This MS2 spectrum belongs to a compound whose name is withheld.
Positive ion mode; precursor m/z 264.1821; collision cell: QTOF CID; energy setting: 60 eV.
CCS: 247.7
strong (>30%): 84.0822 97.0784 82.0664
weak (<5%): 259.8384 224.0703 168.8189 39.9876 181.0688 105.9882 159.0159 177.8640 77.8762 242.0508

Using [M+H]+, the arithmetic 264.1821 - 1.0073 gives 263.1748 Da for M.
For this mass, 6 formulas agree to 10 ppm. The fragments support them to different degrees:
C13H21N5O +0.8 ppm, 70%
C10H22FN5O2 -3.5 ppm, 70%
C11H26N3O2P -5.5 ppm, 70%
Fragment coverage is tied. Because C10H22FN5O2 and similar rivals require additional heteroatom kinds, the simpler C13H21N5O is chosen (+0.8 ppm; RDBE 6).
Major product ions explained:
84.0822 C5H10N+, loss of C8H12N4O; tetrahydropyridinium (piperidine type)
82.0664 C5H8N+, loss of C8H14N4O
This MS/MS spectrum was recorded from CNC1CCCN(C(=O)Cn2cc(C3CC3)nn2)C1, which has the formula C13H21N5O.
Without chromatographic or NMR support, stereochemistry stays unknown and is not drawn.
